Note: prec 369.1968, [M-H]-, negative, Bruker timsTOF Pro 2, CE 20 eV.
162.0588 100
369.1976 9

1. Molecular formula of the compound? C17H30N4O3S
2. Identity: 6-methyl-N-[1-(2-methylpropyl)-5-(propan-2-yl)-1H-pyrazol-4-yl]-1,1-dioxo-1lambda6,4-thiazepane-4-carboxamide
3. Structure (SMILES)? O=S1(=O)CCN(C(=O)Nc2cnn(CC(C)C)c2C(C)C)CC(C)C1
